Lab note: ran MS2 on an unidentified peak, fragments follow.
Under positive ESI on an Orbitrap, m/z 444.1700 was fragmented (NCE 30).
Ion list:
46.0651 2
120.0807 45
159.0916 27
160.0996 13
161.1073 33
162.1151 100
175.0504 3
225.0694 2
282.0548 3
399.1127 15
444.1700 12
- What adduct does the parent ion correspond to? [M+H]+
- Give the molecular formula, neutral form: C21H25N5O4S
- In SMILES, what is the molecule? C1CN(c2ccccc2)CCN1S(=O)(=O)c1cc(-c2[nH]ncc2C(=O)N(C)C)oc1C
- Substance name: N,N-DIMETHYL-5-{5-METHYL-4-[(4-PHENYLPIPERAZIN-1-YL)SULFONYL]FURAN-2-YL}-1H-PYRAZOLE-4-CARBOXAMIDE
